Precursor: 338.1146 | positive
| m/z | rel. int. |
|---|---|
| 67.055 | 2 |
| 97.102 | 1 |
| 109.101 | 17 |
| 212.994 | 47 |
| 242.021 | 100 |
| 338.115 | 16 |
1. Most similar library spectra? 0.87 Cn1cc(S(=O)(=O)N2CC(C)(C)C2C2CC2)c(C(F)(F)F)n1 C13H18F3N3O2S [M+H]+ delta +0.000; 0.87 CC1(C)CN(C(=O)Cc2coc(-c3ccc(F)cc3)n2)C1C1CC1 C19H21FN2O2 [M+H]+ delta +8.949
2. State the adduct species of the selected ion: [M+H]+
3. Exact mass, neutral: 337.1072
4. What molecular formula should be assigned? C13H18F3N3O2S
5. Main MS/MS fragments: 242.021 C6H7F3N3O2S+; 212.994 C5H4F3N2O2S+; 109.101 C8H13+
6. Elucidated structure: O=S(=O)(NCCC1=CCCCC1)c1cnn(CC(F)(F)F)c1
7. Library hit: N-[2-(cyclohex-1-en-1-yl)ethyl]-1-(2,2,2-trifluoroethyl)-1H-pyrazole-4-sulfonamide
8. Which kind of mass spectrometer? Bruker timsTOF Pro 2
9. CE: 20 eV
10. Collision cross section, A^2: 168.1
